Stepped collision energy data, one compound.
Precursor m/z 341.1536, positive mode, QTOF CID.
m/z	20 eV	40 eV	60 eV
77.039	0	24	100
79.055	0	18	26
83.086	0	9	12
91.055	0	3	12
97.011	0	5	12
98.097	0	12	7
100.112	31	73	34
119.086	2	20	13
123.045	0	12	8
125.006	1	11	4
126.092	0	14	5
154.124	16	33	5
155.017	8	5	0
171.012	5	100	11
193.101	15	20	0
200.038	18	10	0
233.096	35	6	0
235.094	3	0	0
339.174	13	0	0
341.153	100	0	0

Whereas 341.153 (C16H25N2O4S+) is the most intense fragment under gentle conditions, 77.039 (C6H5+) prevails under harsh ones.
ADDUCT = [M+H]+
FORMULA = C16H24N2O4S
SMILES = COc1ccccc1S(=O)(=O)NCCC(=O)N1CCCC(C)C1
NAME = 2-methoxy-N-[3-(3-methylpiperidin-1-yl)-3-oxopropyl]benzene-1-sulfonamide
